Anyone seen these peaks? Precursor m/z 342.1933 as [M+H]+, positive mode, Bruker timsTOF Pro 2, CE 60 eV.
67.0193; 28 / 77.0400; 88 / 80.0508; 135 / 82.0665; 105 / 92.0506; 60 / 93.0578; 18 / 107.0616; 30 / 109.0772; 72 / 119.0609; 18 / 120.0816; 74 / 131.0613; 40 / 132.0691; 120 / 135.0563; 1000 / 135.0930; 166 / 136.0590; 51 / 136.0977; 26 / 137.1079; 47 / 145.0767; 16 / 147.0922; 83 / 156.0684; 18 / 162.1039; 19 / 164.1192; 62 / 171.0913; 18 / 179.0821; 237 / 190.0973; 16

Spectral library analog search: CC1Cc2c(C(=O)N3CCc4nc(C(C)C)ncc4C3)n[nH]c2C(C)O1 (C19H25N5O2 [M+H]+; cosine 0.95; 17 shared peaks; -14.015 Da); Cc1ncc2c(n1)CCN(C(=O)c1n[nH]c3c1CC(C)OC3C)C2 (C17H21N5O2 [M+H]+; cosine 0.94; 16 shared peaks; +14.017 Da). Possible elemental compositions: C18H23N5O2 (+2.5 ppm), C12H25F2N5O4 (-4.2 ppm), C17H27NO6 (+6.4 ppm), C12H28ClN5O4 (+8.9 ppm); 32 CHNOPSFCl formulas within 10 ppm. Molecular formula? C18H23N5O2. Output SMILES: CC1OC(C)Cc2c(C(=O)N3CCc4nc(CC)ncc4C3)n[nH]c21.
